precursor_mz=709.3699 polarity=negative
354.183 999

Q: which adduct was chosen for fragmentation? [2M-H]-
Chemical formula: C20H25N3O3
Top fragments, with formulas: 354.183 C20H24N3O3-
Which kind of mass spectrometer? Bruker timsTOF Pro 2
CE: 20/40/60 eV combined
CCS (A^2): 261.7
